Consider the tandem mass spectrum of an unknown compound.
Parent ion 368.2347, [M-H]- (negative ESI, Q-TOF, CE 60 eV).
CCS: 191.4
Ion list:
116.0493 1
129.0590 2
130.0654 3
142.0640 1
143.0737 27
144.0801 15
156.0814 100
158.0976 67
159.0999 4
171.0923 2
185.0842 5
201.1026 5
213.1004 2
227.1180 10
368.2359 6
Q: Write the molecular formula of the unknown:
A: C22H31N3O2
Q: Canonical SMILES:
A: C1CN(CC2CCOC2)CCC1NC(=O)Cc1c[nH]c2c(CC)cccc12
